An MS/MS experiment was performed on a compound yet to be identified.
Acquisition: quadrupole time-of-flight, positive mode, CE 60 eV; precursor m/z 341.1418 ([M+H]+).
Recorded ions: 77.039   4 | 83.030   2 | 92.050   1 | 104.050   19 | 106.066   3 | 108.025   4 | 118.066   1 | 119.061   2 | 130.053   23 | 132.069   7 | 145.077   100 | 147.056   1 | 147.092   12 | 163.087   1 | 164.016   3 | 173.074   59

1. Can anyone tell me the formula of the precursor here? C18H18FN4O2+
2. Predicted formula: C18H17FN4O2
3. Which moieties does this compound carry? amide, benzene ring, imidazole, aryl fluoride
4. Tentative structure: CNC(=O)c1cc(NC(=O)c2ccc3c(c2)nc(C)n3C)ccc1F
